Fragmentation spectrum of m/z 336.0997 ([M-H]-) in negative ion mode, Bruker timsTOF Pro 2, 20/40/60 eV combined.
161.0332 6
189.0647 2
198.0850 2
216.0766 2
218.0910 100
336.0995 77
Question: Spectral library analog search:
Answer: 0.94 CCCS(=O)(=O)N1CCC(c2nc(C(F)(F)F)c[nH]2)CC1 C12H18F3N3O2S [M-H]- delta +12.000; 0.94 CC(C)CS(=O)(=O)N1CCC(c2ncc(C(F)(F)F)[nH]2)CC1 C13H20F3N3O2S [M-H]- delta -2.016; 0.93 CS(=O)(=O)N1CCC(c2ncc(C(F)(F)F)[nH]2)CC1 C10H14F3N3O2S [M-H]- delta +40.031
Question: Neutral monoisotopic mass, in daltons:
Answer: 337.1072
Question: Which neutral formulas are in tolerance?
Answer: C13H18F3N3O2S (-0.6 ppm), C18H15N3O4 (+2.1 ppm), C16H20NO5P (-2.8 ppm), C13H16ClN7O2 (+4.7 ppm), C9H22F2N3O4PS (+9.8 ppm); 69 CHNOPSFCl formulas within 10 ppm
Question: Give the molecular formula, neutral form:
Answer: C13H18F3N3O2S
Question: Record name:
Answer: 1-(but-3-ene-1-sulfonyl)-4-[5-(trifluoromethyl)-1H-imidazol-2-yl]piperidine
Question: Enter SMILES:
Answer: C=CCCS(=O)(=O)N1CCC(c2ncc(C(F)(F)F)[nH]2)CC1
